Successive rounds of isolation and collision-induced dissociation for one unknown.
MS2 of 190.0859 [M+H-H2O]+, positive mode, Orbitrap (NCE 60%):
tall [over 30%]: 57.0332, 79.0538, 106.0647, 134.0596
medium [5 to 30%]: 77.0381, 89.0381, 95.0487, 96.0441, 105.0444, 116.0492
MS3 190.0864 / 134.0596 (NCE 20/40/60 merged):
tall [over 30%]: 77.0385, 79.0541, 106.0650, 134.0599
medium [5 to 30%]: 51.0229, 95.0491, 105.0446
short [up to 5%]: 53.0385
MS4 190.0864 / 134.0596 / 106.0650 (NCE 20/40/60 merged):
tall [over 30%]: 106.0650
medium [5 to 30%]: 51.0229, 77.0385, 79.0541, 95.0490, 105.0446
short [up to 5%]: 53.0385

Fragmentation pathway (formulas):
C11H12NO2+, minus C3H4O gives C8H8NO+, minus CO gives C7H8N+
Suggest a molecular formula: C11H13NO3. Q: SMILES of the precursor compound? CCC(=O)Nc1c(C)cccc1C(=O)O.
